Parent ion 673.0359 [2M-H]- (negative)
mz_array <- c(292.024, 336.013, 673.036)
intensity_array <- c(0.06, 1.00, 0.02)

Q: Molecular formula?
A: C12H16ClNO4S2
Q: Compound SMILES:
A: CCC1C(C(=O)O)CCN1S(=O)(=O)c1cc(C)c(Cl)s1
Q: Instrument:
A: Bruker timsTOF Pro 2
Q: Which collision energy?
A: 20 eV
Q: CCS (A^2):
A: 233.9
